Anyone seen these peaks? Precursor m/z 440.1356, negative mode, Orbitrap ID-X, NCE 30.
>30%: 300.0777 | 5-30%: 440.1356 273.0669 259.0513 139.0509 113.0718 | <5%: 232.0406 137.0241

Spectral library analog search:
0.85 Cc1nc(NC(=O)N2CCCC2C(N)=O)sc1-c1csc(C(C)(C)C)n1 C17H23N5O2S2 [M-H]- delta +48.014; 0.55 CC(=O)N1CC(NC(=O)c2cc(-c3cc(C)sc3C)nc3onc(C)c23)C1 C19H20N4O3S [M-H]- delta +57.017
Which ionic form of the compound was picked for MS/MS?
[M-H]-
Candidate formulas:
C13H29FNO12P (+3.9 ppm), C19H22F3N5O2S (-4.0 ppm), C13H30ClF2N5O3S2 (-4.1 ppm); 112 CHNOPSFCl formulas within 5 ppm
Determine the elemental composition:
C19H22F3N5O2S
What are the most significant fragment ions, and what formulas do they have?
139.0509 C6H7N2O2-; 113.0718 C5H9N2O-
Compound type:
Organic acids and derivatives > Carboxylic acids and derivatives > Amino acids, peptides, and analogues
Substance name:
alpelisib
Propose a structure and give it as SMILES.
Cc1nc(NC(=O)N2CCCC2C(N)=O)sc1-c1ccnc(C(C)(C)C(F)(F)F)c1
